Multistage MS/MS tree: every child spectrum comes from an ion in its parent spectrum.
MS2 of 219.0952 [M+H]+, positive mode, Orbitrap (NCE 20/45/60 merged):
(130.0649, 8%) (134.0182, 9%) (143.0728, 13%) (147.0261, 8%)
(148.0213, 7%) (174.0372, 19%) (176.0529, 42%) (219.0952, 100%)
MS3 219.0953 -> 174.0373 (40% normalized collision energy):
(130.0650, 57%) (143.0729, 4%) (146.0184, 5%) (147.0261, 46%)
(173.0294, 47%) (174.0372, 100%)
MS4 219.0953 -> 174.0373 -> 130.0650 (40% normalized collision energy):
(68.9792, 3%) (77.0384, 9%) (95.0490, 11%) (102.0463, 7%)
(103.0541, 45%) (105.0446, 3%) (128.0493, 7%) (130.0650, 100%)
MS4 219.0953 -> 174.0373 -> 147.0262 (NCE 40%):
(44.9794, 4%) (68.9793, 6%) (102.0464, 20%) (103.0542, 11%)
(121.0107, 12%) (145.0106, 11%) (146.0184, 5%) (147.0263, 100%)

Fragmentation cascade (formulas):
C12H15N2S+ -(C2H7N)-> C10H8NS+ -(CS)-> C9H8N+
C12H15N2S+ -(C2H7N)-> C10H8NS+ -(CHN)-> C9H7S+
{"formula": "C12H14N2S", "name": "1-(Benzo[b]thiophen-4-yl)piperazine", "smiles": "c1cc(N2CCNCC2)c2ccsc2c1"}
